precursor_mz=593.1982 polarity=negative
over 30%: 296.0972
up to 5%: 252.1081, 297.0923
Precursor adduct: [2M-H]-
Neutral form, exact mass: 297.1035
Top-ranked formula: C14H19NO4S
What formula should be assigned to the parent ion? C28H37N2O8S2-
What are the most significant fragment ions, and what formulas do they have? 296.0972 C14H18NO4S-
Which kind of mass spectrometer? Bruker timsTOF Pro 2
Which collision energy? 20 eV
CCS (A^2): 232.4
